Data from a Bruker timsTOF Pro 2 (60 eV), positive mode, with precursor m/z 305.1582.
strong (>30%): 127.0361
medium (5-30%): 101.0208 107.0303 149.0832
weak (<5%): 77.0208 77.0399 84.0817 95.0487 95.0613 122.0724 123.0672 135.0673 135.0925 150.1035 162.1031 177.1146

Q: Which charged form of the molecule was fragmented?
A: [M+H]+
Q: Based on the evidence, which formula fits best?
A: C16H18F2N4
Q: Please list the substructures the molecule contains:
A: benzene ring; piperidine; pyrimidine; aryl fluoride
Q: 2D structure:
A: Fc1ccc(CNc2cc(N3CCCCC3)ncn2)cc1F
